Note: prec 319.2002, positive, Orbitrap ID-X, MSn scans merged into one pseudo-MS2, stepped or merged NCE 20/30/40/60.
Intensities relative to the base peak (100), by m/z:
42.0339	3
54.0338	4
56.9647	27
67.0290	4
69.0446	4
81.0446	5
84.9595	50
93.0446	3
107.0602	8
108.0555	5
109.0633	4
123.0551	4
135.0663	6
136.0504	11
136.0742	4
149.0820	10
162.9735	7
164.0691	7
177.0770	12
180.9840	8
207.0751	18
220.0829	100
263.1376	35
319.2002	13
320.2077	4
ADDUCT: [M]+
FORMULA: C16H25N5O2
SMILES: CC(C)CN1CCn2c1nc1c2c(=O)n(CC(C)C)c(=O)n1C
